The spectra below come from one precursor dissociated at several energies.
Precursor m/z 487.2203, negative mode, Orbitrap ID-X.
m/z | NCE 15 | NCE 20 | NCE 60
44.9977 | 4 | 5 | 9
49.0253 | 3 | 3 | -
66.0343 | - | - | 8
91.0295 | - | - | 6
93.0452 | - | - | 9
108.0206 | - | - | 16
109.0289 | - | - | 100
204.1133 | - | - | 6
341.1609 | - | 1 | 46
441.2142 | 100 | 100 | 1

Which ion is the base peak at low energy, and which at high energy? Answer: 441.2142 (C23H29N4O5-) and 109.0289 (C6H5O2-), respectively.
Precursor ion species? [M+HCOO]-. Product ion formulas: 441.2142 C23H29N4O5-; 109.0289 C6H5O2-; 108.0206 C4H2N3O-. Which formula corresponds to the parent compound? C23H30N4O5. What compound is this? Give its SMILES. C1C(C(=O)Nc2cnn(CC3COc4ccccc4O3)c2)CCCN1C(=O)OC(C)(C)C.
